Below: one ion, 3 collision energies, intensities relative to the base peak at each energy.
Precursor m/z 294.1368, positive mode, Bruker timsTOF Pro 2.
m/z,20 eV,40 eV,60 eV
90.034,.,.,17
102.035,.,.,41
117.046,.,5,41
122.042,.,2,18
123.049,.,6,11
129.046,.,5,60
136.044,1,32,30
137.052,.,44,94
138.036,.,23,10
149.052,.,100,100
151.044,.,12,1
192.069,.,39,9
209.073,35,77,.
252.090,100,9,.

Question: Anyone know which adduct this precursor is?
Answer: [M+H]+
Question: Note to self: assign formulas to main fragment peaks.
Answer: 252.090 C10H11FN5O2+; 192.069 C8H7FN5+; 138.036 C7H5FNO+; 123.049 C7H6FN+; 122.042 C7H5FN+; 90.034 C6H4N+
Question: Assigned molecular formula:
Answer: C13H16FN5O2
Question: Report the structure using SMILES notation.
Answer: COCC(=O)Nc1ccc(-c2nnnn2C(C)C)c(F)c1
